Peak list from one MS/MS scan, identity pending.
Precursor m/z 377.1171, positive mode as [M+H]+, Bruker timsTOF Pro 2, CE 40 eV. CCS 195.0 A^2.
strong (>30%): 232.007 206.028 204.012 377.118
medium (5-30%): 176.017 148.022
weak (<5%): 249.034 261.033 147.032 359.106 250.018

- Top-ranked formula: C18H20N2O5S
- Substructure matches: amide, alcohol, benzene ring, thiazole
- Molecular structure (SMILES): O=C(NCC1(CO)CCOCC1)c1cnc(-c2ccc3c(c2)OCO3)s1
- Putative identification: 2-(1,3-dioxaindan-5-yl)-N-{[4-(hydroxymethyl)oxan-4-yl]methyl}-1,3-thiazole-5-carboxamide
